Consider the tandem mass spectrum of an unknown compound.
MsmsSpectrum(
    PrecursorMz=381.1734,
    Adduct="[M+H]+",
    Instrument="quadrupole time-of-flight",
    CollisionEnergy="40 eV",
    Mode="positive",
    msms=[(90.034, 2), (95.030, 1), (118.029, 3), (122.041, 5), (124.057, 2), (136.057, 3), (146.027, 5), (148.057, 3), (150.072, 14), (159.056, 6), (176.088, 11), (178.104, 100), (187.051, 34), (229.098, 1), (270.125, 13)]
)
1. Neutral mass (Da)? 380.1649
2. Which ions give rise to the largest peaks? 187.051 C10H7N2O2+; 178.104 C11H13FN+; 150.072 C9H9FN+
3. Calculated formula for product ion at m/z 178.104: C11H13FN+
4. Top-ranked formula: C21H21FN4O2
5. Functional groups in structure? amide; aniline nitrogen; benzene ring; piperidine; aryl fluoride
6. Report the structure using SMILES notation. Cc1nnc(-c2cccc(C(=O)NC3CCCN(c4cccc(F)c4)C3)c2)o1
